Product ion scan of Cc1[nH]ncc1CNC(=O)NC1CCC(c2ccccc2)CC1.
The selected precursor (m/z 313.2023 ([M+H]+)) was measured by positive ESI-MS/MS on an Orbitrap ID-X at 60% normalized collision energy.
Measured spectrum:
'54.0336': 4; '61.0394': 5; '66.0335': 5; '68.0491': 8; '83.0600': 53; '91.0538': 13; '95.0600': 100; '138.0657': 11
